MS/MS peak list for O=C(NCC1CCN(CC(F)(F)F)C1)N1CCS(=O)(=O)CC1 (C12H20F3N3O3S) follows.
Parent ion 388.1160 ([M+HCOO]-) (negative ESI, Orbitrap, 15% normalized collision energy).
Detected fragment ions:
44.9977,10
134.0275,19 C4H8NO2S-
342.1096,100 C12H19F3N3O3S-
388.1156,4
